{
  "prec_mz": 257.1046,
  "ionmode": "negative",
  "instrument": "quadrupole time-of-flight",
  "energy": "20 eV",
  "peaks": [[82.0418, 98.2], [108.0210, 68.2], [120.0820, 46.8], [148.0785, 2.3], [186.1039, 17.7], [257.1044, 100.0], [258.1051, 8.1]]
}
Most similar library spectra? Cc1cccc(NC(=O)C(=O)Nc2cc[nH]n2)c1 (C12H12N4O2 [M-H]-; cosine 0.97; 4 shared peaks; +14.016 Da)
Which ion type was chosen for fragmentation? [M-H]-
Based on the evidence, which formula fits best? C13H14N4O2
Best-matching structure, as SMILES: N(C(=O)C(=O)Nc1cc[nH]n1)c1ccc(CC)cc1
